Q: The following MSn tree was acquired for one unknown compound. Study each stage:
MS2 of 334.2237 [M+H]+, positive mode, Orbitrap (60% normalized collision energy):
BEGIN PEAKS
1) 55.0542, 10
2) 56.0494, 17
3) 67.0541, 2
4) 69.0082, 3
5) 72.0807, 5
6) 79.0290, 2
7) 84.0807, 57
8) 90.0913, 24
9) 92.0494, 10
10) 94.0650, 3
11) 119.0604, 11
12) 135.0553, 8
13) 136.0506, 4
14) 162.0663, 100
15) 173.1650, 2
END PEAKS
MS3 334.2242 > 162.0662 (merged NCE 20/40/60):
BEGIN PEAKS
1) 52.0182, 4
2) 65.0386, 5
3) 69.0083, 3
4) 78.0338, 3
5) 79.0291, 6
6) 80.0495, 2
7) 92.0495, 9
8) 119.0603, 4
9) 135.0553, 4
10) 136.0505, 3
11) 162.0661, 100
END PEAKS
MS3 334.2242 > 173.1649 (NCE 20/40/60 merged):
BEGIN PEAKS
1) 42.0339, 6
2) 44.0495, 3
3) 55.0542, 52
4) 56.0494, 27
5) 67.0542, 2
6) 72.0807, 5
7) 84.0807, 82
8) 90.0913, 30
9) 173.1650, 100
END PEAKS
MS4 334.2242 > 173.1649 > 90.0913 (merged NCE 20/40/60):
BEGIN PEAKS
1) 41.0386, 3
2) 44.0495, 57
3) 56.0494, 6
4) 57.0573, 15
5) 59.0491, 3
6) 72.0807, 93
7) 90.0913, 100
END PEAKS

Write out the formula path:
C17H28N5O2+ -(C9H20N2O)-> C8H8N3O+
C17H28N5O2+ -(C8H7N3O)-> C9H21N2O+ -(C5H9N)-> C4H12NO+
{"formula": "C17H27N5O2", "smiles": "CN(CCCO)C1CCN(C(=O)Nc2ccc(C3CC3)nn2)CC1"}
